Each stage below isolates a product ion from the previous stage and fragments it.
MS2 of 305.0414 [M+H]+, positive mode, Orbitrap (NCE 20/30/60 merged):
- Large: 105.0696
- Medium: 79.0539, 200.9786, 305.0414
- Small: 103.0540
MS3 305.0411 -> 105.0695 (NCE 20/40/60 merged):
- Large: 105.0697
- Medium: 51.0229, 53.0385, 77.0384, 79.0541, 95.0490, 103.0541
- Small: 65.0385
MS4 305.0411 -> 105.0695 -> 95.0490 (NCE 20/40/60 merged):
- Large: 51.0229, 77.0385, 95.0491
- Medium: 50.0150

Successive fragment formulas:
C14H13N2O2S2+ -(C6H4N2O2S2)-> C8H9+
Question: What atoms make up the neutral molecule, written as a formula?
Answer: C14H12N2O2S2
Question: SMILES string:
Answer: c1cc(CSc2nc3[nH]c(O)cc(=O)c3s2)ccc1C
